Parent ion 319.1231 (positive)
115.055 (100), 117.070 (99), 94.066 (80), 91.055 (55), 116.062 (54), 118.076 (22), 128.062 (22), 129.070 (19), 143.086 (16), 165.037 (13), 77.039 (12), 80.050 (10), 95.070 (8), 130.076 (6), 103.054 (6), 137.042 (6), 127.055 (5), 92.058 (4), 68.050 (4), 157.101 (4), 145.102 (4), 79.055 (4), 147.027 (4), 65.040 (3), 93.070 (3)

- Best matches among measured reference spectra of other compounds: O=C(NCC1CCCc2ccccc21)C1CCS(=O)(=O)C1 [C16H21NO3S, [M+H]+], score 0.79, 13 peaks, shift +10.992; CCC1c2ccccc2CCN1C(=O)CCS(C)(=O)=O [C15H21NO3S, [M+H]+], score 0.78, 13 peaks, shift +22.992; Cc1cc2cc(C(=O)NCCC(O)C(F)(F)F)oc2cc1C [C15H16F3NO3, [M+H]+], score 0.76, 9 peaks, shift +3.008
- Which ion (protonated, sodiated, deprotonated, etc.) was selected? [M+H]+
- Which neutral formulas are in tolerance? C23H14N2 (+0.4 ppm), C15H18N4O2S (+2.4 ppm), C10H19ClN8S (+5.1 ppm), C16H19N2O3P (+7.8 ppm), C10H16F2N8S (-8.9 ppm); 59 CHNOPSFCl formulas within 10 ppm
- Which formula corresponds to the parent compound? C15H18N4O2S
- Top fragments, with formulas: 165.037 C9H9OS+, 117.070 C9H9+, 116.062 C9H8+, 115.055 C9H7+, 91.055 C7H7+
- Fragment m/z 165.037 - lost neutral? C6H10N4O
- Diagnostic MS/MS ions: 91.055 = benzyl/tropylium; 77.039 = phenyl
- Ring/double-bond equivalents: 9
- Propose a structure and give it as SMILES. CC(c1nnnn1C1CC1)S(=O)(=O)c1ccc2c(c1)CCC2
- Instrument: Bruker timsTOF Pro 2
- Which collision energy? 60 eV
- CCS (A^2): 172.4
